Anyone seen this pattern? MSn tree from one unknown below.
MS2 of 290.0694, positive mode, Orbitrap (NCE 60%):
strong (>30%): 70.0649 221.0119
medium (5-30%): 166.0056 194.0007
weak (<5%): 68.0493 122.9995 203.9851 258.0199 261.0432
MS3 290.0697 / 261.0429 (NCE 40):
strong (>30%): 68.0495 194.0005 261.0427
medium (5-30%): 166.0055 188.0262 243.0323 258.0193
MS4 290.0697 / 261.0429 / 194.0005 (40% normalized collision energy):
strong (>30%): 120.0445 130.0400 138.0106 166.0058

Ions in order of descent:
C14H13ClN3O2+, minus CH3N gives C13H10ClN2O2+
Q: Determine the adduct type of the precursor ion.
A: [M+H]+
Q: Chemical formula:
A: C14H12ClN3O2
Q: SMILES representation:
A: O=c1nc(C2CCCN2)[nH]c2c1oc1ccc(Cl)cc12
